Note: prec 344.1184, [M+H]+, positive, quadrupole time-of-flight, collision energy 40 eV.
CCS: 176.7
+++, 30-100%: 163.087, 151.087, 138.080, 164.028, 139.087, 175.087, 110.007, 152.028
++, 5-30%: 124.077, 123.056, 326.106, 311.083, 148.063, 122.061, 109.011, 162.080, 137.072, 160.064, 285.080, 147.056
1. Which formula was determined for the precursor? C16H18N5O2S+
2. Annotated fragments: 175.087 C10H11N2O+; 164.028 C7H6N3S+; 163.087 C9H11N2O+; 151.087 C8H11N2O+; 139.087 C7H11N2O+
3. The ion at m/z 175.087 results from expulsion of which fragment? C6H7N3OS
4. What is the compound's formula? C16H17N5O2S
5. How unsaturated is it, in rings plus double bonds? 11
6. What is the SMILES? COc1ccc(NC(C)=O)c(NCc2nc(-c3cccs3)n[nH]2)c1
